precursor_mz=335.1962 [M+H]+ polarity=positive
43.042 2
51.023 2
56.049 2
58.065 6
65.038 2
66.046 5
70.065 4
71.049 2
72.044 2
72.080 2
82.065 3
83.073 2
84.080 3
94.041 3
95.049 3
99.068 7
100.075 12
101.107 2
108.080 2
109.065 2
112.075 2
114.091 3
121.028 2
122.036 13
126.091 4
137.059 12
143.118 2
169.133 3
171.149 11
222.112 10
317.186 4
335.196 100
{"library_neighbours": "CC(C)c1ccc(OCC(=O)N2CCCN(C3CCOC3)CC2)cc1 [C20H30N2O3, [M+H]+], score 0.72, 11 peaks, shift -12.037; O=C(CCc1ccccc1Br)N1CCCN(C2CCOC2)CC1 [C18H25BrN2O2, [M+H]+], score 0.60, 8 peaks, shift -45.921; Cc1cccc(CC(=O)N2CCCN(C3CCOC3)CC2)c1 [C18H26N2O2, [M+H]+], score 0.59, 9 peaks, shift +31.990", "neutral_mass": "334.1893", "candidate_formulas": "C18H26N2O4 (-1.0 ppm), C15H27FN2O5 (-4.4 ppm), C17H29F2O2P (+4.8 ppm); 14 CHNOPSFCl formulas within 5 ppm", "formula": "C18H26N2O4", "precursor_ion": "C18H27N2O4+", "rdbe": "7", "groups": "amide; methoxy; tertiary amine; benzene ring", "smiles": "C1CCN(C2CCOC2)CCN1C(=O)COc1ccccc1OC", "instrument": "Orbitrap ID-X, MSn scans merged into one pseudo-MS2", "collision_energy": "merged NCE 20/40/45/60"}
